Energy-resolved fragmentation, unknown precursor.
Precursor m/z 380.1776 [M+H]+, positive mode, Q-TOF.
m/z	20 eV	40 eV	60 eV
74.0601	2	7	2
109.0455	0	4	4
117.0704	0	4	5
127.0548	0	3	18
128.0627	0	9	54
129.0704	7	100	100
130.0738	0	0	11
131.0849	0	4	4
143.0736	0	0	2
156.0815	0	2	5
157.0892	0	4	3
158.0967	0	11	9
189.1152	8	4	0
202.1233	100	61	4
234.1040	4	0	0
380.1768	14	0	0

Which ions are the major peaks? 158.0967 C11H12N+; 129.0704 C10H9+
What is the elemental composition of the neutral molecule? C22H22FN3O2
Output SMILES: Fc1cccc(Cc2noc(CN3CCOC4(CCc5ccccc54)C3)n2)c1
